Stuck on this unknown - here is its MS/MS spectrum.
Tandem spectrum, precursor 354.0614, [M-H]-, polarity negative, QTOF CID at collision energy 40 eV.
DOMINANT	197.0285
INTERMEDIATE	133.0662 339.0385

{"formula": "C16H15F2NO4S", "smiles": "COc1c(F)cc(NS(=O)(=O)c2ccc3c(c2)CCCO3)cc1F"}
